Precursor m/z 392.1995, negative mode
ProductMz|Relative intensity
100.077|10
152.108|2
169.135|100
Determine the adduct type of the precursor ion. [M+HCOO]-
Which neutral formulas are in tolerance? C10H28F2N7O2P (+0.8 ppm), C19H26FN3O2 (+1.1 ppm), C17H31FNO3P (-3.6 ppm); 26 CHNOPSFCl formulas within 10 ppm
MolecularFormula: C19H26FN3O2
Fragment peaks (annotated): 169.135 C9H17N2O-; 100.077 C5H10NO-
Detected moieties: amide; urea; benzene ring; piperidine; aryl fluoride
Which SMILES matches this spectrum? CCCNC(=O)C1CCCN(C(=O)NC2CCc3cc(F)ccc32)C1
Compound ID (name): N1-(5-fluoro-2,3-dihydro-1H-inden-1-yl)-N3-propylpiperidine-1,3-dicarboxamide
Which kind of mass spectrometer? Bruker timsTOF Pro 2
Which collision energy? 40 eV
CCS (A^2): 194.8
